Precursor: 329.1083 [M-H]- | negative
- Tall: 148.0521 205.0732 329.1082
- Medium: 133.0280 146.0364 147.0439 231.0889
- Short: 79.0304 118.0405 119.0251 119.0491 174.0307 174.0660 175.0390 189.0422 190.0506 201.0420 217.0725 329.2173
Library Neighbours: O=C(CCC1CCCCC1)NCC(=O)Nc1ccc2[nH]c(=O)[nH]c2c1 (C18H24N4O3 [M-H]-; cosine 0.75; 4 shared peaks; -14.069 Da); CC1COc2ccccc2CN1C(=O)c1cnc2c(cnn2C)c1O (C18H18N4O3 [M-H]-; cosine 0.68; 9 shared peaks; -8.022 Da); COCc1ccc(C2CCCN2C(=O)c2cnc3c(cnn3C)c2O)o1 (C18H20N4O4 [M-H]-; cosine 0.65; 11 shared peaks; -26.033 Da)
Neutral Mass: 330.1150
Candidate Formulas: C16H15F5N2 (+0.1 ppm), C16H18N4O2S (+1.6 ppm), C10H21Cl2FN6O (+5.4 ppm), C12H20F2O8 (+8.9 ppm); 66 CHNOPSFCl formulas within 10 ppm
Formula: C16H18N4O2S
Fragments: 231.0889 C11H11N4O2-; 205.0732 C9H9N4O2-; 148.0521 C7H6N3O-
Rdbe: 10
Groups: amide; pyridine; thiophene; pyrazole
Smiles: CC(Cc1cccs1)N(C)C(=O)c1cnc2c(cnn2C)c1O
Instrument: Bruker timsTOF Pro 2
Collision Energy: stepped 20/40/60 eV
Ccs: 178.0
